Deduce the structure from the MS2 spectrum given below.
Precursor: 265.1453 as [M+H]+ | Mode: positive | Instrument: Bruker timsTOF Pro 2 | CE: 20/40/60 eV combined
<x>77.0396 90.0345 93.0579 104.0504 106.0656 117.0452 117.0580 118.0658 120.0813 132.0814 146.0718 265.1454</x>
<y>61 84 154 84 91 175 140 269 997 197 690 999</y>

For [M+H]+ the neutral molecule weighs 265.1453 - 1.0073 = 264.1380.
At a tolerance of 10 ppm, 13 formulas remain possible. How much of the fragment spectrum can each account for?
C16H16N4 +2.0 ppm, 95%
C13H17FN4O -2.3 ppm, 95%
C15H21ClN2 -4.9 ppm, 72%
C11H22FN2O2P -8.6 ppm, 18%
Candidate C16H16N4 preferred (+2.0 ppm, RDBE 11); candidates such as C13H17FN4O achieve the same coverage only with more heteroatom kinds.
The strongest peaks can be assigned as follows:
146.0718 C8H8N3+, loss of C8H9N
132.0814 C9H10N+, loss of C7H7N3
120.0813 C8H10N+, loss of C8H7N3
118.0658 C8H8N+, loss of C8H9N3
117.0580 C8H7N+, loss of C8H10N3
117.0452 C7H5N2+, loss of C9H12N2
93.0579 C6H7N+, loss of C10H10N3
Substructures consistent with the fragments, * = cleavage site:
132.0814 *CCC(C*)c1ccncc1
117.0452 *c1ccc(C#N)c(C)n1
Note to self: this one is Cc1nc(N2CCC(c3ccncc3)C2)ccc1C#N, C16H16N4.
